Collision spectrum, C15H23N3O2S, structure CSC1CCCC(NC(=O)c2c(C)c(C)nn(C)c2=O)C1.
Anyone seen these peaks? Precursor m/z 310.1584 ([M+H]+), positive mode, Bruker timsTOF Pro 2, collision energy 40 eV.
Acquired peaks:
mass/charge | Abund | Annotation
---: | ---: | ---:
79.055 | 8 | C6H7+
81.070 | 30 | C6H9+
108.045 | 6 | C6H6NO+
136.040 | 26 | C7H6NO2+
137.072 | 4 | C7H9N2O+
164.083 | 31 | C8H10N3O+
165.067 | 100 | C8H9N2O2+
Collision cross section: 175.4
